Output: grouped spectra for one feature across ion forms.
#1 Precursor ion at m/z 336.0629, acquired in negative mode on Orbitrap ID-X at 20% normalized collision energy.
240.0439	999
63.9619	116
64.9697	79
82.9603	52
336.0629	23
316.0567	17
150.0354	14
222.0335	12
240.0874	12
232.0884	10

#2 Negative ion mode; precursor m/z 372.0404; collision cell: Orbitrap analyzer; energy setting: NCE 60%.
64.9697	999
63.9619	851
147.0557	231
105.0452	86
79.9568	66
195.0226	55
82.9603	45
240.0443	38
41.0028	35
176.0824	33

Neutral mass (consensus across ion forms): 337.0702 from 336.0629 as [M-H]-; 337.0710 from 372.0404 as [M+Cl]-
Which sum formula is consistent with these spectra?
C12H14F3N3O3S
Can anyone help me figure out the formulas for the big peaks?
from the [M-H]- precursor, 240.0439 C9H10N3O3S-, 64.9697 HO2S-, 63.9619 O2S-
Suggested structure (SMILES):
Cn1nccc1-c1ccc(CNS(=O)(=O)CCC(F)(F)F)o1
